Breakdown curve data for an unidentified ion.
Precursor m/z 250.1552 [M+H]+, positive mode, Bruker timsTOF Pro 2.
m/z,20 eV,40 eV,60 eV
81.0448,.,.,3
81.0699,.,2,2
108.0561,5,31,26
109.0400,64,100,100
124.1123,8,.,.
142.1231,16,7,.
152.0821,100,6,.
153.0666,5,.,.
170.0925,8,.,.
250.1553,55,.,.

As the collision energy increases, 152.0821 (C7H10N3O+) gives way to 109.0400 (C5H5N2O+) as the dominant ion.
{"formula": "C13H19N3O2", "smiles": "Cc1cc(C(=O)N2CCOC3CCCCC32)[nH]n1"}
